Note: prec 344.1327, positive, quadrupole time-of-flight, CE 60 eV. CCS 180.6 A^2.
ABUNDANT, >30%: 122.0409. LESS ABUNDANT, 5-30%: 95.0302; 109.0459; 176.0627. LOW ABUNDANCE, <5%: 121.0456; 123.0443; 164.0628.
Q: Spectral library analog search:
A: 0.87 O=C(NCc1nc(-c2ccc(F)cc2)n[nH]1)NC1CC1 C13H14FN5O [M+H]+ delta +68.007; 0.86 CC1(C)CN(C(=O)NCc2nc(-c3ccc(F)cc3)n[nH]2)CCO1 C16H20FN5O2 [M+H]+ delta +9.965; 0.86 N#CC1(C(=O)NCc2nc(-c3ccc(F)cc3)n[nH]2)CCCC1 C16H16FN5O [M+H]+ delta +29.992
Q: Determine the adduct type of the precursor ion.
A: [M+H]+
Q: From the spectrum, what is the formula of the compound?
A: C17H15F2N5O
Q: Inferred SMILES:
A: O=C(NCc1cccc(F)c1)NCc1nc(-c2ccc(F)cc2)n[nH]1
